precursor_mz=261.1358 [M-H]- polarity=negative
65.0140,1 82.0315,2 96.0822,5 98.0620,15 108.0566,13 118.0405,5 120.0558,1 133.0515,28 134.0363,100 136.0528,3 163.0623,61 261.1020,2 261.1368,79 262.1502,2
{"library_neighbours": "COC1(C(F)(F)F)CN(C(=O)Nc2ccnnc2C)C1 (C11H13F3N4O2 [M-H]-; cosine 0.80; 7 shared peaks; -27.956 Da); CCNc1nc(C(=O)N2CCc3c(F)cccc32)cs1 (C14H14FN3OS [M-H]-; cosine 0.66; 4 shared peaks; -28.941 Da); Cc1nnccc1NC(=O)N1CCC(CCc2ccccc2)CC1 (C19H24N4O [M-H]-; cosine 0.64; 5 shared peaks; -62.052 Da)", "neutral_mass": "262.1430", "formula": "C13H18N4O2", "fragments": "163.0623 C7H7N4O-, 136.0528 C6H6N3O-, 134.0363 C6H4N3O-, 133.0515 C6H5N4-, 118.0405 C6H4N3-, 108.0566 C5H6N3-, 98.0620 C5H8NO-, 96.0822 C6H10N-", "smiles": "C1OCCCC12CN(C(=O)Nc1ccnnc1C)C2", "instrument": "Bruker timsTOF Pro 2", "collision_energy": "40 eV", "ccs": "167.3"}
